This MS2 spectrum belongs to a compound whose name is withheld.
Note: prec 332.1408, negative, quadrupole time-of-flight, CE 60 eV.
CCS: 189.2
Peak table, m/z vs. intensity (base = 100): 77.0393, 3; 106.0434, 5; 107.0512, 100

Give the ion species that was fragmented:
[M-H]-
What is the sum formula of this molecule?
C20H19N3O2
Structural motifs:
amide; phenol; aniline nitrogen; benzene ring; pyridine
SMILES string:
O=C(Cc1cccc(O)c1)Nc1ccc(NCc2ccccn2)cc1
